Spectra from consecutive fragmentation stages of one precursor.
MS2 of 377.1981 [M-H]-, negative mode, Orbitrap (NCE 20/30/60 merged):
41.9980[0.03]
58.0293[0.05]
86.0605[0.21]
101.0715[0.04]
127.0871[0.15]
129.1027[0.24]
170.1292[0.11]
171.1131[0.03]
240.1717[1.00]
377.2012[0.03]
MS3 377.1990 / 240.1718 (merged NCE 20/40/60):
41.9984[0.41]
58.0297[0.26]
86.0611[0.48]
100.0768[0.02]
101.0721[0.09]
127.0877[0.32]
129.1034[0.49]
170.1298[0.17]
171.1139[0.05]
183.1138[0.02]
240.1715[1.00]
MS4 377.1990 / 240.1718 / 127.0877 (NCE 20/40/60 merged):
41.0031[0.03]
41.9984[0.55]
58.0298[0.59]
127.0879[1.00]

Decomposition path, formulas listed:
C19H26FN4O3-, minus C7H4FNO gives C12H22N3O2-, minus C6H11NO gives C6H11N2O-
Give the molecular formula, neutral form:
C19H27FN4O3
What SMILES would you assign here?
CC(C)C(=O)NCCNC(=O)C1CCCN(C(=O)Nc2ccccc2F)C1
